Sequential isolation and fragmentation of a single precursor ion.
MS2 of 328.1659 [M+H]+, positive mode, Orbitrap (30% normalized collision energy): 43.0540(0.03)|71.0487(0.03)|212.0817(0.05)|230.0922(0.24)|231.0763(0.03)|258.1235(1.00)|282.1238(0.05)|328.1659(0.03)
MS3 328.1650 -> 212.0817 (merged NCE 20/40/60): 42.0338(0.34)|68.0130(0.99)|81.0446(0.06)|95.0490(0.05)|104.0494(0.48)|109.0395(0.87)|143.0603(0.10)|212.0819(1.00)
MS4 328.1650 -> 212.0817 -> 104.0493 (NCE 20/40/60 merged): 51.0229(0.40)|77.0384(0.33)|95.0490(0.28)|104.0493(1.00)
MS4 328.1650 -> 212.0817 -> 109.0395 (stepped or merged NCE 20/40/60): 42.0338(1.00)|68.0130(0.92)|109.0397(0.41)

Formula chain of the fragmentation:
C18H22N3O3+ -(C6H12O2)-> C12H10N3O+
Suggest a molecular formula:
C18H21N3O3
Elucidated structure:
CCOC(=O)c1c(C)nc(-c2ccccc2)nc1NC(=O)C(C)C
